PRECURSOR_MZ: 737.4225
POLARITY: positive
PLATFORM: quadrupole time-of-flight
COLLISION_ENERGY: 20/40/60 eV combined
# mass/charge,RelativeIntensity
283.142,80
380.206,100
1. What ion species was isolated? [2M+Na]+
2. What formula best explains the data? C19H27N5O2
3. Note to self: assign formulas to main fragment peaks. 380.206 C19H27N5NaO2+, 283.142 C15H20N2NaO2+
4. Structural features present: amide, alcohol, tertiary amine, benzene ring, piperidine
5. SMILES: CN(Cc1ccccc1)C(=O)CN1CCCC(O)(Cc2nncn2C)C1
